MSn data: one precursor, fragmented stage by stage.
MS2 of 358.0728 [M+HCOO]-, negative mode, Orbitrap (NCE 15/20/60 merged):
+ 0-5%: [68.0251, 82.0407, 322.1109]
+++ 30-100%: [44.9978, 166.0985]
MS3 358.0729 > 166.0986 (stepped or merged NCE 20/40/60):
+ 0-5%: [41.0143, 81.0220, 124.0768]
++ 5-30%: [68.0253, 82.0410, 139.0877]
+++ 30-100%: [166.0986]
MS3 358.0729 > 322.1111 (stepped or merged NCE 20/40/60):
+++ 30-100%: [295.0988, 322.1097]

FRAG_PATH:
C15H18Cl2N3O3- -(C7H6Cl2O2)-> C8H12N3O-
FORMULA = C14H17Cl2N3O
CLASS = Halobenzenes
SMILES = CCCCC(O)(Cn1cncn1)c1ccc(Cl)cc1Cl
NAME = Hexaconazole
